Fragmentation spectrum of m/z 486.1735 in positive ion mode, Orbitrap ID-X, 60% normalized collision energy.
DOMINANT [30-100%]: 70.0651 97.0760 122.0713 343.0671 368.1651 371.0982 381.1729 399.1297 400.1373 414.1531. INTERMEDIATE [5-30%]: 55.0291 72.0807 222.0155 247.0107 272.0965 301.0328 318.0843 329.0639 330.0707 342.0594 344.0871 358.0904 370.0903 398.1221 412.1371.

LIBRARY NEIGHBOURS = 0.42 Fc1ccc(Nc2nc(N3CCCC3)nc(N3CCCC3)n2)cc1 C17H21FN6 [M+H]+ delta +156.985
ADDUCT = [M+H]+
CANDIDATE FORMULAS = C18H33Cl2F4N3OS (+1.0 ppm), C22H27N7O2S2 (-1.1 ppm), C22H24F5N5S (-2.1 ppm); 150 CHNOPSFCl formulas within 5 ppm
FORMULA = C22H27N7O2S2
SMILES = CCOC(=O)CSc1nc2ccc(Nc3nc(N4CCCC4)nc(N4CCCC4)n3)cc2s1
